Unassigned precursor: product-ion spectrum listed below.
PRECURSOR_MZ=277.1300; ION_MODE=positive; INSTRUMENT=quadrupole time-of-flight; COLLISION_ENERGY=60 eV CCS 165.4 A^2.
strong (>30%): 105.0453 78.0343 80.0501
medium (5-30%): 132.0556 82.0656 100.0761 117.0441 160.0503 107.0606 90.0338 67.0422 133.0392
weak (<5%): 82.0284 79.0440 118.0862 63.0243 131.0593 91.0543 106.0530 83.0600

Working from [M+H]+: M = 277.1300 - 1.0073 = 276.1227 Da.
Formula: C13H16N4O3, +1.7 ppm, RDBE 8 (one of 16 candidates at 10 ppm).
Fragment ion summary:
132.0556 C7H6N3+, loss of C6H11NO3
105.0453 C6H5N2+, loss of C7H12N2O3
82.0656 C5H8N+, loss of C8H9N3O3
80.0501 C5H6N+, loss of C8H11N3O3
78.0343 C5H4N+, loss of C8H13N3O3
Here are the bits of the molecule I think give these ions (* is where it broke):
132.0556 *Nc1cnn2ccccc12
Matched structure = 4-hydroxy-2-(hydroxymethyl)-N-{pyrazolo[1,5-a]pyridin-3-yl}pyrrolidine-1-carboxamide, C13H16N4O3, O=C(Nc1cnn2ccccc12)N1CC(O)CC1CO
